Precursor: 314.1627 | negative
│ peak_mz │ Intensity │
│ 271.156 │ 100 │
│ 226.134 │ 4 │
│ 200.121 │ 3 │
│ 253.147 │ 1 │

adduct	[M-H]-
candidate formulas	C16H21N5O2 (+1.4 ppm), C12H26FNO7 (+2.0 ppm), C15H26ClN3O2 (-4.4 ppm), C13H27F2NO3S (+6.4 ppm), C11H27FN3O4P (-7.4 ppm); 24 CHNOPSFCl formulas within 10 ppm
formula	C16H21N5O2
rdbe	9
smiles	Cc1cc(C)n(Cc2cccc(NC(C)C(=O)NC(N)=O)c2)n1
instrument	Bruker timsTOF Pro 2
collision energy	20 eV
ccs	187.9
